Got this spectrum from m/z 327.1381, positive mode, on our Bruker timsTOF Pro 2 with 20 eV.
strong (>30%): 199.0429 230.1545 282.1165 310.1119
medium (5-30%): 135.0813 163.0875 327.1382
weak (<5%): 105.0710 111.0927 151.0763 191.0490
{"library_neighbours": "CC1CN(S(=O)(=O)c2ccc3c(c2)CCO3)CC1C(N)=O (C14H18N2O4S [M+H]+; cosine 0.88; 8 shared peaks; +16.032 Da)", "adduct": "[M+H]+", "formula": "C15H22N2O4S", "fragments": "310.1119 C15H20NO4S+, 282.1165 C14H20NO3S+, 199.0429 C9H11O3S+, 135.0813 C9H11O+, 111.0927 C6H11N2+, 105.0710 C8H9+", "rdbe": "6", "groups": "amide; methoxy; sulfonamide; benzene ring; pyrrolidine", "smiles": "COc1c(C)cc(S(=O)(=O)N2CC(C)C(C(N)=O)C2)cc1C"}
